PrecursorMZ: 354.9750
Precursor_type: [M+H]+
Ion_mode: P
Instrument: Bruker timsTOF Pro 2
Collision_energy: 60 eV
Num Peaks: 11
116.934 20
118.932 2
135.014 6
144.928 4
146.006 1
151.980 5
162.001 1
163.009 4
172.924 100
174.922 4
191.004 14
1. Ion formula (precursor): C13H12BrN2O3S+
2. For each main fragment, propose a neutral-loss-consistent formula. 172.924 C5H2BrO2+, 135.014 C7H5NS+, 116.934 C3H2Br+
3. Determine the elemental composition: C13H11BrN2O3S
4. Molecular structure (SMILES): O=C(Nc1sccc1C(=O)NC1CC1)c1ccc(Br)o1
